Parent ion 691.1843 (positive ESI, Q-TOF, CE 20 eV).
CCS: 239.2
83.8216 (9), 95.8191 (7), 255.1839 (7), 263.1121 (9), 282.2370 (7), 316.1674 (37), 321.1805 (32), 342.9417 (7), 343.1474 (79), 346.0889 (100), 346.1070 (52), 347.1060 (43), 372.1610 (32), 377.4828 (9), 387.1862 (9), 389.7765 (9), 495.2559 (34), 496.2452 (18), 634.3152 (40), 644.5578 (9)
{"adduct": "[2M+H]+", "formula": "C17H16ClN3O3", "precursor_ion": "C34H33Cl2N6O6+"}
